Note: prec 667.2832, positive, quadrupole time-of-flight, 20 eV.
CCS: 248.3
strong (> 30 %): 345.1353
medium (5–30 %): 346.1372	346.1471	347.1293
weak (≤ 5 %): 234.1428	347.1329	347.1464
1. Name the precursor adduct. [2M+Na]+
2. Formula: C15H22N4O2S
3. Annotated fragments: 345.1353 C15H22N4NaO2S+
4. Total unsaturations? 7
